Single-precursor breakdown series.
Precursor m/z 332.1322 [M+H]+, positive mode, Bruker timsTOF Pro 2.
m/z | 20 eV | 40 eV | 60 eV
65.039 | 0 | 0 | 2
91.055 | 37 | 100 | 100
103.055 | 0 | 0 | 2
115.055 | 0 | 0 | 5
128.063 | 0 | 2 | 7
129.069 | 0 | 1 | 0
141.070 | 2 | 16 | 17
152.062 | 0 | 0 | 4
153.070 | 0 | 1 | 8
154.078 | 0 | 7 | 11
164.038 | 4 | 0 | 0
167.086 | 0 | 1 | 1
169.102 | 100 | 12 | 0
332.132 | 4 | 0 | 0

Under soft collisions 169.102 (C13H13+) leads; under hard collisions 91.055 (C7H7+) leads.
Question: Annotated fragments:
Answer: 169.102 C13H13+; 154.078 C12H10+; 141.070 C11H9+; 91.055 C7H7+
Question: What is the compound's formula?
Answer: C18H21NO3S
Question: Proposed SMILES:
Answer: C12CCC(C=C(c3ccccc3)C1)N2C(=O)CS(=O)(=O)C1CC1
